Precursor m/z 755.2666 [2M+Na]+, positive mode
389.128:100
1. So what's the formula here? C21H19FN2O3
2. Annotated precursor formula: C42H38F2N4NaO6+
3. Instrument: Bruker timsTOF Pro 2
4. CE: 40 eV
5. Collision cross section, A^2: 278.2
